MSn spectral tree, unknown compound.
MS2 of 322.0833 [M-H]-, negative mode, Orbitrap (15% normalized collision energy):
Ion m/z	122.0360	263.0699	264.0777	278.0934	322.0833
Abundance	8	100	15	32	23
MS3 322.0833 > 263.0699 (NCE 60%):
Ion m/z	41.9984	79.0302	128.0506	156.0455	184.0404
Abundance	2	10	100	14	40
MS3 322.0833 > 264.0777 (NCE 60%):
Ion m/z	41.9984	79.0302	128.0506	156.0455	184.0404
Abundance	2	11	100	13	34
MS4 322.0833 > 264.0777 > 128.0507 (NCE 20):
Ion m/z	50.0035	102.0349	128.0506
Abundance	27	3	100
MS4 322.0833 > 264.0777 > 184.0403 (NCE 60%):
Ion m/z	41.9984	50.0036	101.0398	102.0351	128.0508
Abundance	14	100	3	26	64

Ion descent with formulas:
C17H12N3O4- -(C2H3O2)-> C15H9N3O2-
C17H12N3O4- -(C2H2O2)-> C15H10N3O2- -(C6H4N2O2)-> C9H6N-
C17H12N3O4- -(C2H2O2)-> C15H10N3O2- -(C4H4N2)-> C11H6NO2-
1. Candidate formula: C17H13N3O4
2. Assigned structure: c1cc(OCC(=O)O)c2ccccc2c1NC(=O)c1ccnnc1
